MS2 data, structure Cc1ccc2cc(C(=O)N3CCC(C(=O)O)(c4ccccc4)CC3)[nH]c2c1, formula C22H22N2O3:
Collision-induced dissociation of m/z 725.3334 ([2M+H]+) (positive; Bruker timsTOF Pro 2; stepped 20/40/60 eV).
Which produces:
peaks = [
    (158.0605,42),
    (160.1125,18),
    (188.1070,10),
    (204.1022,8),
    (206.1182,8),
    (232.0972,17),
    (317.1642,7),
    (363.1712,100)
]
Ion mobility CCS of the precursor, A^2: 268.6
